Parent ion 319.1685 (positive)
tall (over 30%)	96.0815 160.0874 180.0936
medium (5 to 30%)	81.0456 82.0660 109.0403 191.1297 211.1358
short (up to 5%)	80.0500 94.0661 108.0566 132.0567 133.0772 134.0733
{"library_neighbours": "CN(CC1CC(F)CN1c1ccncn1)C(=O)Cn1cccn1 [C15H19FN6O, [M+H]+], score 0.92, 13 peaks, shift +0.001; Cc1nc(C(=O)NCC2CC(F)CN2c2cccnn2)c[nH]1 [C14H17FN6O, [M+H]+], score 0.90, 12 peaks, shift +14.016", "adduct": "[M+H]+", "neutral_mass": "318.1604", "formula": "C15H19FN6O", "groups": "amide, pyrrolidine, pyrazole, pyrimidine", "smiles": "CN(CC1CC(F)CN1c1ccncn1)C(=O)Cc1ccn[nH]1", "name": "N-{[(2S,4S)-4-fluoro-1-(pyrimidin-4-yl)pyrrolidin-2-yl]methyl}-N-methyl-2-(1H-pyrazol-5-yl)acetamide", "instrument": "Bruker timsTOF Pro 2", "collision_energy": "40 eV", "ccs": "171.0"}
